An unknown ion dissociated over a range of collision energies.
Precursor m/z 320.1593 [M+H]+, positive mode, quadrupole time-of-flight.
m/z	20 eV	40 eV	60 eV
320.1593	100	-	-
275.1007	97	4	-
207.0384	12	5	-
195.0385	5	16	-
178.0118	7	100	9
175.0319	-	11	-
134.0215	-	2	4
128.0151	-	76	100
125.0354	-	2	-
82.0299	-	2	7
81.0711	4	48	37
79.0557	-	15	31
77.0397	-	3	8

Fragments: 275.1007 C12H14F3N2O2+; 207.0384 C7H6F3N2O2+; 195.0385 C6H6F3N2O2+; 178.0118 C6H3F3NO2+; 175.0319 C6H5F2N2O2+; 81.0711 C6H9+
Formula: C14H20F3N3O2
Smiles: Cc1noc(C(F)(F)F)c1C(=O)NCC1(N(C)C)CCCC1
Name: N-{[1-(dimethylamino)cyclopentyl]methyl}-3-methyl-5-(trifluoromethyl)-1,2-oxazole-4-carboxamide
